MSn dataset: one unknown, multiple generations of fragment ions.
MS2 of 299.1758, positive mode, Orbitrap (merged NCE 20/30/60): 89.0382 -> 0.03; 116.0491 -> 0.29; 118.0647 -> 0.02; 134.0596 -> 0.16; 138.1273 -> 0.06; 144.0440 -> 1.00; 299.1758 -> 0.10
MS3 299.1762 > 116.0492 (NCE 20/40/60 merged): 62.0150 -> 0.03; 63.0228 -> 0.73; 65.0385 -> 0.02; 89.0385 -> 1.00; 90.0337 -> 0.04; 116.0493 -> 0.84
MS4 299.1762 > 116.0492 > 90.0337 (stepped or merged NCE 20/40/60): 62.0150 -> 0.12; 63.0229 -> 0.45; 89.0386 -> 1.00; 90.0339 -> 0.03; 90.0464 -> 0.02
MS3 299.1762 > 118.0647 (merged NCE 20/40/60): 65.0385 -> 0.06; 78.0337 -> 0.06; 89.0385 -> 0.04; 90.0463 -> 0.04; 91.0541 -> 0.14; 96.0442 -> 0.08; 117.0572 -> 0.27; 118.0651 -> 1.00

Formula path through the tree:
C18H23N2O2+ -(C10H17NO2)-> C8H6N+ -(C2H2)-> C6H4N+
C18H23N2O2+ -(C10H15NO2)-> C8H8N+
Selected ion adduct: [M+H]+. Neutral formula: C18H22N2O2. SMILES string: O=C(NCC1CCOC2(CCC2)C1)c1cc2ccccn2c1.
